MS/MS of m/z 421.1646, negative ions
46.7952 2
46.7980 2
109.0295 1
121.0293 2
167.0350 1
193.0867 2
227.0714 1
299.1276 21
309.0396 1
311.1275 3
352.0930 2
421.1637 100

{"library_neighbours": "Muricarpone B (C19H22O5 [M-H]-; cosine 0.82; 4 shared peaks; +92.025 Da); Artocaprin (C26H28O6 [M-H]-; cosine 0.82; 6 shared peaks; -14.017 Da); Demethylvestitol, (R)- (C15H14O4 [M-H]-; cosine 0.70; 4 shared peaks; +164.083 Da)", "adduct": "[M-H]-", "formula": "C25H26O6", "fragments": "299.1276 C18H19O4-", "np_class": "Shikimates and Phenylpropanoids / Flavonoids", "groups": "phenol; benzene ring; prenyl", "name": "Mulberrin", "smiles": "CC(C)=CCc1c(-c2ccc(O)cc2O)oc2c(CC=C(C)C)c(O)cc(O)c2c1=O", "main_genus": "Morus", "instrument": "Orbitrap ID-X", "collision_energy": "20% (normalized)"}
